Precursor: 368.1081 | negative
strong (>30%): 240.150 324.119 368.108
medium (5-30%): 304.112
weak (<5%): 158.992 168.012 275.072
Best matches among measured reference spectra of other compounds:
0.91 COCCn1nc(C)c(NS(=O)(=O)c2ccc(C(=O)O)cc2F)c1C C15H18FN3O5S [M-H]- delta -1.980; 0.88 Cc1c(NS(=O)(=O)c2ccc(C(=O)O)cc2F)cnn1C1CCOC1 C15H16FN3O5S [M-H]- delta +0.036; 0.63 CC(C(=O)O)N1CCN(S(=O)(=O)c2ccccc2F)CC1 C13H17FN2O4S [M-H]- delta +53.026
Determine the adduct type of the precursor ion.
[M-H]-
Which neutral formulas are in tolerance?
C16H20FN3O4S (-1.3 ppm), C13H24ClN3O5S (+7.7 ppm), C15H23Cl2F2N3O (-8.8 ppm); 104 CHNOPSFCl formulas within 10 ppm
Molecular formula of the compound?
C16H20FN3O4S
DBE:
8
Predicted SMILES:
CCc1c(NS(=O)(=O)c2ccc(C(=O)O)cc2F)cnn1CC(C)C
Name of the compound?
4-{[5-ethyl-1-(2-methylpropyl)-1H-pyrazol-4-yl]sulfamoyl}-3-fluorobenzoic acid
MS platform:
Bruker timsTOF Pro 2
Which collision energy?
20 eV
Collision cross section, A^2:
193.2
